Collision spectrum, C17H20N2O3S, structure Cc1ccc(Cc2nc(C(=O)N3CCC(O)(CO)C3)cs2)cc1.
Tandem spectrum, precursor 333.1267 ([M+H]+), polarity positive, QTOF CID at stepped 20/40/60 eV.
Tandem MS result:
Tall (> 30 %) at m/z 105.070; 216.048; 333.127.
Medium (5–30 %) at m/z 147.027; 148.035; 234.059; 285.106; 315.117.
Short (≤ 5 %) at m/z 82.066; 173.031; 188.054; 297.106.
